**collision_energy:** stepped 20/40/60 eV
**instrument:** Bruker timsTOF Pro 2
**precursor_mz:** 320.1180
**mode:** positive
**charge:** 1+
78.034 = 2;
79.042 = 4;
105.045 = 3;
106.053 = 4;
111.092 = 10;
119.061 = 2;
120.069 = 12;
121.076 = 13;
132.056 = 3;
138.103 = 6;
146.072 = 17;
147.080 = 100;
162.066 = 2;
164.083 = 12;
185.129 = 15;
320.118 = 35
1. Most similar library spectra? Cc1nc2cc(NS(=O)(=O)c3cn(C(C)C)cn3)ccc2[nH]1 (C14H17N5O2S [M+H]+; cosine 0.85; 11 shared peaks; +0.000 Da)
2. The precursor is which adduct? [M+H]+
3. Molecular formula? C14H17N5O2S
4. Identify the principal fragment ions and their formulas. 146.072 C8H8N3+; 132.056 C7H6N3+; 111.092 C6H11N2+; 79.042 C5H5N+
5. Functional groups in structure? aniline nitrogen; sulfonamide; benzene ring; imidazole
6. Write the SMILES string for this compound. CCn1cc(S(=O)(=O)Nc2ccc3[nH]c(C)nc3c2)nc1C
